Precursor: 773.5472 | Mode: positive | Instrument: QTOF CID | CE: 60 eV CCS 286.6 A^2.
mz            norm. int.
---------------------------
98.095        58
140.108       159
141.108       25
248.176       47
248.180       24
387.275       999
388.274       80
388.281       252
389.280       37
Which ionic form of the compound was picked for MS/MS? [2M+H]+
What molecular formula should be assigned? C22H34N4O2
Major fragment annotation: 387.275 C22H35N4O2+, 248.176 C14H22N3O+, 140.108 C8H14NO+, 98.095 C6H12N+
Proposed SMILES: Cc1ccc(NC(=O)CC2CCN(C)CC2)cc1NC(=O)CN1CCCCC1
